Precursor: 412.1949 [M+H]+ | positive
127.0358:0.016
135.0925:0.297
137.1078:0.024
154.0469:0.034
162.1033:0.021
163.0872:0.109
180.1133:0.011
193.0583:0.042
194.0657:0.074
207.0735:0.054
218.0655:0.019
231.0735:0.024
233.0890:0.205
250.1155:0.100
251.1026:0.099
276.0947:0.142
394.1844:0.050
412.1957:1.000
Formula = C22H23F2N5O
Fragments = 276.0947 C14H12F2N3O+; 233.0890 C13H11F2N2+; 163.0872 C9H11N2O+
Smiles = O=C(Cc1cn2c(n1)CCCC2)NC1CCc2nc(-c3ccc(F)cc3F)cn2C1
Instrument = Bruker timsTOF Pro 2
Collision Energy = 20/40/60 eV combined
Ccs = 200.1
